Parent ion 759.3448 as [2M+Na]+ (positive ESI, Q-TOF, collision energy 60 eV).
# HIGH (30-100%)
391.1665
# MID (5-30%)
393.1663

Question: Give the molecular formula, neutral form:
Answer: C18H28N2O4S
Question: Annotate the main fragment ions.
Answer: 391.1665 C18H28N2NaO4S+
